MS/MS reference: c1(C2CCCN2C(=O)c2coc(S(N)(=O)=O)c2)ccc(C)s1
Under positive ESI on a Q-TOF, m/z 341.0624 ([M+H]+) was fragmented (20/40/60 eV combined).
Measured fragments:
173.986 (100), 151.058 (41), 243.044 (39), 117.071 (10), 111.027 (9), 175.983 (8), 83.013 (6), 115.054 (5)
Ion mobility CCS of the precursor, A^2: 174.4
